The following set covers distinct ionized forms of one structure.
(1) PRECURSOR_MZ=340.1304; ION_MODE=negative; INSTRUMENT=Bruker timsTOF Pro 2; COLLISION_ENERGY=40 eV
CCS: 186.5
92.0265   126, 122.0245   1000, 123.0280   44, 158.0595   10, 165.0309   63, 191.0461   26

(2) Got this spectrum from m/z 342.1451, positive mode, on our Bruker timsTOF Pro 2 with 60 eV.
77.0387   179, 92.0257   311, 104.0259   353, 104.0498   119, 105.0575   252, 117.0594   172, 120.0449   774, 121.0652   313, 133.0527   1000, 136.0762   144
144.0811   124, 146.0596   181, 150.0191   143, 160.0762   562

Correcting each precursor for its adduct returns 341.1377 from 340.1304 as [M-H]-, 341.1378 from 342.1451 as [M+H]+.
{"formula": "C18H19N3O4", "fragments": "from the [M-H]- precursor, 165.0309 C7H5N2O3-, 122.0245 C6H4NO2-", "smiles": "COc1ccccc1N1CCC(NC(=O)c2ccc([N+](=O)[O-])cc2)C1", "name": "N-[1-(2-methoxyphenyl)pyrrolidin-3-yl]-4-nitrobenzamide"}
